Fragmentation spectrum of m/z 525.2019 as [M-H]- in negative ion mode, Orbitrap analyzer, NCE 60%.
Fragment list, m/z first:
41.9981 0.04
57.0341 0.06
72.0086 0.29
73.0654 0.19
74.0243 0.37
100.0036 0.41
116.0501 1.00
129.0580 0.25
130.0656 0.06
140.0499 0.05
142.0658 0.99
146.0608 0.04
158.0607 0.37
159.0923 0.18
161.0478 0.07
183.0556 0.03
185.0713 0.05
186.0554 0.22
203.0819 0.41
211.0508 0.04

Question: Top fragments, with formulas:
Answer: 203.0819 C11H11N2O2-, 158.0607 C10H8NO-, 142.0658 C10H8N-, 129.0580 C9H7N-, 116.0501 C8H6N-, 100.0036 C3H2NO3-, 74.0243 C2H4NO2-, 72.0086 C2H2NO2-
Question: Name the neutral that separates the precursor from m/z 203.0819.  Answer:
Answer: C20H18O4
Question: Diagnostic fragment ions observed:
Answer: 74.0243 = glycinate
Question: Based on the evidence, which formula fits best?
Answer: C31H30N2O6
Question: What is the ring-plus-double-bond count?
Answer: 18
Question: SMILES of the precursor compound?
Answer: CC(C)(C)OC(=O)n1cc(CC(NC(=O)OCC2c3ccccc3-c3ccccc32)C(=O)O)c2ccccc21
Question: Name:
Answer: Fmoc-D-Trp(Boc)-OH
